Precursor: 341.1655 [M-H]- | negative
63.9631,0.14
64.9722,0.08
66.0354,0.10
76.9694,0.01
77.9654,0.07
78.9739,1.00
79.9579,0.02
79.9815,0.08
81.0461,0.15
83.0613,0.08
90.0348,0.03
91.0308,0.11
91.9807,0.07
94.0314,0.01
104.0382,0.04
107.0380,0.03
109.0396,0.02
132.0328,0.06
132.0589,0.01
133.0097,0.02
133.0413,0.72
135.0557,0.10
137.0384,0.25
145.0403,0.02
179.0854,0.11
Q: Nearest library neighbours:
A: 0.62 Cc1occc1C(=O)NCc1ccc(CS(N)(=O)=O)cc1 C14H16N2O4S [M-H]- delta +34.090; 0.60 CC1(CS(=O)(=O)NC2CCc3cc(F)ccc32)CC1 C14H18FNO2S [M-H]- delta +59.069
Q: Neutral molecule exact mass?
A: 342.1726
Q: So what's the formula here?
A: C15H26N4O3S
Q: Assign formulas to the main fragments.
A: 179.0854 C6H15N2O2S-; 137.0384 C3H9N2O2S-; 135.0557 C7H7N2O-; 133.0413 C7H5N2O-; 91.0308 C5H3N2-; 81.0461 C4H5N2-; 78.9739 HNO2S-; 63.9631 O2S-
Q: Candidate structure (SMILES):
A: CCCN(CCC)S(=O)(=O)N1CCN(C(=O)c2ccc[nH]2)CC1
Q: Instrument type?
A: Bruker timsTOF Pro 2
Q: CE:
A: 60 eV
Q: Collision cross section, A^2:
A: 180.7
